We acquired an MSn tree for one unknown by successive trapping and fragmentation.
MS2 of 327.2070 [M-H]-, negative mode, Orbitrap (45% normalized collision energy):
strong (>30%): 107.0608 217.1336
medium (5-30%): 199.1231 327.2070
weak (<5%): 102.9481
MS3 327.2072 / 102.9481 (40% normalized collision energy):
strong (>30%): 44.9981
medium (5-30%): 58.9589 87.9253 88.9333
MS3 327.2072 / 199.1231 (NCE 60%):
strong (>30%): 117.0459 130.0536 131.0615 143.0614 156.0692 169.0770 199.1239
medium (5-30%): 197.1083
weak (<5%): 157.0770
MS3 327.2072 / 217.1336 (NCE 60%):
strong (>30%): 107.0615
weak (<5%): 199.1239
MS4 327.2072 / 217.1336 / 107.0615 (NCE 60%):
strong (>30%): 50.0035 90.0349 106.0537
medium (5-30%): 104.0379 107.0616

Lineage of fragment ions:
C20H27N2O2-, minus C7H12O2 gives C13H15N2-
C20H27N2O2-, minus C7H10O gives C13H17N2O-, minus C7H10O gives C6H7N2-
Formula: C20H28N2O2
Smiles: O=C(Nc1ccccc1NC(=O)C1CCCCC1)C1CCCCC1
